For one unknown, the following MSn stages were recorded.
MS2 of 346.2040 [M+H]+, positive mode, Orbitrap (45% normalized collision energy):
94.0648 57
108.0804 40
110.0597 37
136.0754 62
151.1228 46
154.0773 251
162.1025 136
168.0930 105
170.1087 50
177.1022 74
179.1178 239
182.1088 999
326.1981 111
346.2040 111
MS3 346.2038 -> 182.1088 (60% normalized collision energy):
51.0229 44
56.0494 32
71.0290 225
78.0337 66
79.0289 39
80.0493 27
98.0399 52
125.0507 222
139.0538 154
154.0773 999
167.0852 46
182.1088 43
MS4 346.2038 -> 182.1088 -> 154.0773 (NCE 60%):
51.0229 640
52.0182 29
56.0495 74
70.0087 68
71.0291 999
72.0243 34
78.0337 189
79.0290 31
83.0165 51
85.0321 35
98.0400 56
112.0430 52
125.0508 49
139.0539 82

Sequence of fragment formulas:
C18H25FN5O+ -(C9H12N2O)-> C9H13FN3+ -(C2H4)-> C7H9FN3+
{"formula": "C18H24FN5O", "smiles": "CCc1ncnc(N2CCCN(Cc3ccn(C)c(=O)c3)CC2)c1F"}
